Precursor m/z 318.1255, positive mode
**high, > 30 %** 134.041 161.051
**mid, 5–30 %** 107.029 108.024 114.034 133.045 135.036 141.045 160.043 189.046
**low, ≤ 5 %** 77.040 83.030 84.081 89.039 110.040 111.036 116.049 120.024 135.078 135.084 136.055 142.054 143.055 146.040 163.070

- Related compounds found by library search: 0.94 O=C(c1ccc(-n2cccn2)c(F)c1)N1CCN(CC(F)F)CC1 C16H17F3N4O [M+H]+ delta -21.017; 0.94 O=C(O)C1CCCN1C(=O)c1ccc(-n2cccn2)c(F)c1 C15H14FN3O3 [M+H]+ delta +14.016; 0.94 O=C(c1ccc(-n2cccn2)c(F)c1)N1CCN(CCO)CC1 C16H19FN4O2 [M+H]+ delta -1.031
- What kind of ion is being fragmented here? [M+H]+
- Deduce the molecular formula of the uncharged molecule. C16H16FN3O3
- What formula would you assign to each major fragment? 189.046 C10H6FN2O+, 161.051 C9H6FN2+, 141.045 C9H5N2+, 108.024 C6H3FN+, 107.029 C7H4F+
- Structural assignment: CC(NC(=O)c1ccc(-n2cccn2)c(F)c1)(C(=O)O)C1CC1
- Instrument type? Bruker timsTOF Pro 2
- CE: 60 eV
- Collision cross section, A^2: 245.8
